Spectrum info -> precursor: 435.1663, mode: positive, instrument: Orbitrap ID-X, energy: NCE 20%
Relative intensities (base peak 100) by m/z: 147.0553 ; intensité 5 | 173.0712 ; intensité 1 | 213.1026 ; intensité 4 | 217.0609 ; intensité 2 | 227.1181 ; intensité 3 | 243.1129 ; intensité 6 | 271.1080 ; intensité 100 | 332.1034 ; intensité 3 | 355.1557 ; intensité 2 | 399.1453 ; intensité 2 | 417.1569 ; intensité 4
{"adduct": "[M+H]+", "formula": "C23H22N4O5", "groups": "carboxylic acid, lactam, alcohol, secondary amine, benzene ring, pyrimidine", "name": "Tryptoquivaline Q", "smiles": "CC1(C)NC2N(C1=O)c1ccccc1C2(O)CC(C(=O)O)n1cnc2ccccc2c1=O"}
